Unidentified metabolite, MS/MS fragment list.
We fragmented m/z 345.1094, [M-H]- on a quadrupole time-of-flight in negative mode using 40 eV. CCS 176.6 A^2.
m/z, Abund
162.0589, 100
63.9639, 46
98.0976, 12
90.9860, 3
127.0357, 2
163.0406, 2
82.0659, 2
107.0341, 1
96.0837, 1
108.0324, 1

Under [M-H]-, neutral M equals 345.1094 + 1.0073 = 346.1167 Da.
Formula: C15H20F2N2O3S, +1.2 ppm, RDBE 6 (one of 88 candidates at 10 ppm).
Consistent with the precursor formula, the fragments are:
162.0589 C6H12NO2S-, loss of C9H7F2NO
98.0976 C6H12N-, loss of C9H7F2NO3S
63.9639 O2S-, loss of C15H19F2N2O
Everything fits N-[(2,6-difluoro-4-methylphenyl)methyl]-5-methyl-1,1-dioxo-1lambda6,4-thiazepane-4-carboxamide, C15H20F2N2O3S, SMILES C(=O)(NCc1c(F)cc(C)cc1F)N1CCS(=O)(=O)CCC1C.
